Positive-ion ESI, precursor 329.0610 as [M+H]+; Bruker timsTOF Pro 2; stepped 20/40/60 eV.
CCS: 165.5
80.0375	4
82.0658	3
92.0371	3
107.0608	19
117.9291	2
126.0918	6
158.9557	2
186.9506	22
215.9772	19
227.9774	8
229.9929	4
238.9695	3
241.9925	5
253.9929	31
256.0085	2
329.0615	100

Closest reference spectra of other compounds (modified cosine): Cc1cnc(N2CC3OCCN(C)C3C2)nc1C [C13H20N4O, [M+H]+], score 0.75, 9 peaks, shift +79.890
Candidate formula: C12H17BrN4O2
Elucidated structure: COc1nc(N2CC3OCCN(C)C3C2)ncc1Br
